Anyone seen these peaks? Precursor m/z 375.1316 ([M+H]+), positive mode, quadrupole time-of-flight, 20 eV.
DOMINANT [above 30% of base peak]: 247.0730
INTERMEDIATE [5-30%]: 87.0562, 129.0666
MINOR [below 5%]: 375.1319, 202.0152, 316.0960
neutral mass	374.1236
candidate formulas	C15H23FN4O2S2 (-0.9 ppm), C12H21F3N4O4S (+2.0 ppm), C20H20F2N2OS (-5.7 ppm), C14H28ClFN2O2S2 (-5.8 ppm), C9H21F2N8O2PS (+7.9 ppm); 115 CHNOPSFCl formulas within 10 ppm
formula	C12H21F3N4O4S
fragments	247.0730 C7H14F3N2O2S+, 129.0666 C5H9N2O2+, 87.0562 C3H7N2O+
smiles	CC(=O)NCCNC(=O)N1CC(C(F)(F)F)C(S(=O)(=O)N(C)C)C1
